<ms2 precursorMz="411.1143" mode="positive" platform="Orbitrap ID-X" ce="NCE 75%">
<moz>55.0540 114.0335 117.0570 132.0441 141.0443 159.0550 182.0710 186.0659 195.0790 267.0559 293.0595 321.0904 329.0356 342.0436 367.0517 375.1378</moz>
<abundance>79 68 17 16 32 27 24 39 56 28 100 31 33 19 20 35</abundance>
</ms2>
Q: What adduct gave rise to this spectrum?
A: [M+H]+
Q: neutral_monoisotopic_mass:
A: 410.1065
Q: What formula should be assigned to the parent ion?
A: C22H21Cl2N4+
Q: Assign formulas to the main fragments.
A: 375.1378 C22H20ClN4+, 367.0517 C19H13Cl2N4+, 329.0356 C16H11Cl2N4+, 321.0904 C18H14ClN4+, 293.0595 C16H10ClN4+, 195.0790 C12H9N3+, 182.0710 C11H8N3+, 55.0540 C4H7+
Q: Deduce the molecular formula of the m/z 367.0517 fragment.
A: C19H13Cl2N4+
Q: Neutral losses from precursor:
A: ClH (hydrogen chloride) to 375.1378
Q: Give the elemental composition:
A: C22H20Cl2N4
Q: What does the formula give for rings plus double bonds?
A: 14
Q: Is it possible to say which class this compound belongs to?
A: Organoheterocyclic compounds > Quinolines and derivatives > Imidazoquinolines
Q: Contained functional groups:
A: aniline nitrogen; benzene ring; pyridine; imidazole; aryl chloride
Q: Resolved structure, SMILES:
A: N(c1ccc(Cl)c(Cl)c1)c1nc2ccccc2c2nc(C3CCCCC3)[nH]c12
